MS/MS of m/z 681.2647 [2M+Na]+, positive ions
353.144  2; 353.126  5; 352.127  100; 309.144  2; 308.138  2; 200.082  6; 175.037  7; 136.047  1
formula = C17H19N3O4
fragments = 352.127 C17H19N3NaO4+; 200.082 C11H10N3O+
groups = carboxylic acid, amide, methoxy, benzene ring, piperidine, pyrazole
smiles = O=C(c1ccccc1OC)N1CCCCC1c1[nH]ncc1C(=O)O
name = 5-[1-(2-methoxybenzoyl)piperidin-2-yl]-1H-pyrazole-4-carboxylic acid
instrument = Bruker timsTOF Pro 2
collision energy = 60 eV
ccs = 249.4
